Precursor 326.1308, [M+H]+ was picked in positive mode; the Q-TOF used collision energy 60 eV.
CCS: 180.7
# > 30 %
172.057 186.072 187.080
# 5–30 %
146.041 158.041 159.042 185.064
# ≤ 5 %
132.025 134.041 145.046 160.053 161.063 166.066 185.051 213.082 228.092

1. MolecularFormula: C18H16FN3O2
2. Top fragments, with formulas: 187.080 C12H10FN+, 186.072 C12H9FN+, 185.064 C12H8FN+, 172.057 C11H7FN+, 161.063 C10H8FN+, 158.041 C10H5FN+, 146.041 C9H5FN+
3. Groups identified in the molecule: benzene ring; pyridine; aryl fluoride
4. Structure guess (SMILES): Fc1ccc2nc(C3CC3)cc(-c3nc(C4CCOC4)no3)c2c1
